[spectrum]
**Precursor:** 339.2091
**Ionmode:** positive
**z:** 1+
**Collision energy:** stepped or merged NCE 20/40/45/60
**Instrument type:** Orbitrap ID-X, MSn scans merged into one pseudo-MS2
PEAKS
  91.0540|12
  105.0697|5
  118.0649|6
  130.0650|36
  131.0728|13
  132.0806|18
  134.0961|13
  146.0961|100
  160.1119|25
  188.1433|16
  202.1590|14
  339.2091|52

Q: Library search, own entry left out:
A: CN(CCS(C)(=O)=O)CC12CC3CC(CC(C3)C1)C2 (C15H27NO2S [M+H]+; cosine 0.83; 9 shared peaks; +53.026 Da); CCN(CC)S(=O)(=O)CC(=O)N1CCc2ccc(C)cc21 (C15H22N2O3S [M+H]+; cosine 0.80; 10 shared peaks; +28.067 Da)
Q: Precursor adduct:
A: [M+H]+
Q: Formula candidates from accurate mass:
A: C18H30N2O2S (-2.9 ppm), C18H27FN2O3 (+3.7 ppm), C15H32Cl2N4 (+4.2 ppm), C18H27F5 (-4.3 ppm); 16 CHNOPSFCl formulas within 5 ppm
Q: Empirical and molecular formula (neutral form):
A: C18H30N2O2S
Q: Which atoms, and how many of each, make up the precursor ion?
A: C18H31N2O2S+
Q: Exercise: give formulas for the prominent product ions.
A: 202.1590 C14H20N+, 188.1433 C13H18N+, 160.1119 C11H14N+, 146.0961 C10H12N+, 134.0961 C9H12N+, 132.0806 C9H10N+, 131.0728 C9H9N+, 130.0650 C9H8N+
Q: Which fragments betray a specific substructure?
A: 91.0540 = benzyl/tropylium
Q: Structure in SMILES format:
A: CCCN1CCCc2cc(CCNS(=O)(=O)CC(C)C)ccc21
